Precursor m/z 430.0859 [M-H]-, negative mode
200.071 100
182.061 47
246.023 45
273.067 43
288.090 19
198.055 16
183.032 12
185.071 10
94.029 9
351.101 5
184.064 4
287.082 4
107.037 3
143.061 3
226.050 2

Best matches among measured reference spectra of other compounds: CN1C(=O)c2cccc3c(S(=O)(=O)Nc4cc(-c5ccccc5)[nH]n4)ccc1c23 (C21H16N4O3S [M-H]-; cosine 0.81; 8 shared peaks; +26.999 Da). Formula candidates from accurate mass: C13H23FN3O8PS (+1.0 ppm), C23H17N3O4S (-1.9 ppm), C15H24ClF6NS2 (-2.6 ppm), C14H17F4N3O8 (-4.6 ppm), C11H20F2N7O5PS (-4.8 ppm); 131 CHNOPSFCl formulas within 5 ppm. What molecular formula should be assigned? C23H17N3O4S. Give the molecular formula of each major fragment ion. 246.023 C12H8NO3S-; 185.071 C11H9N2O-; 107.037 C6H5NO-; 94.029 C5H4NO-. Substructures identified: lactam, aniline nitrogen, sulfonamide, benzene ring, pyridine. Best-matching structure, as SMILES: O=S(=O)(Nc1ccc(Oc2ccncc2)cc1)c1ccc2c3c(cccc13)C(=O)N2C. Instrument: Orbitrap ID-X. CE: NCE 60%.
